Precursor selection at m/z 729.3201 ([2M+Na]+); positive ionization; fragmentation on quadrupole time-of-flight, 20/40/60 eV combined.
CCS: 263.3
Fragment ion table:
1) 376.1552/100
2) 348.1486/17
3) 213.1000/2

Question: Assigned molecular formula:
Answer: C19H20FN5O
Question: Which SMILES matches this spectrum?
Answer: Cc1ccc(F)cc1NC(=O)C(C(C)C)n1nnc(-c2ccccc2)n1
